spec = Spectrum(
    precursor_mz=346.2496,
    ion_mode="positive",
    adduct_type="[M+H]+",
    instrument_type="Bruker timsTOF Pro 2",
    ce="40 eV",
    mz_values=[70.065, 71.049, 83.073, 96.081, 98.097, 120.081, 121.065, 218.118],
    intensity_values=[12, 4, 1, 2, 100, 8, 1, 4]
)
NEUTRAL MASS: 345.2416
FRAGMENTS: 218.118 C13H16NO2+; 120.081 C8H10N+; 98.097 C6H12N+; 71.049 C4H7O+; 70.065 C4H8N+
FORMULA: C20H31N3O2
RDBE: 7
SMILES: CN1CCC(N(C)CC(NC(=O)C2CCCO2)c2ccccc2)CC1
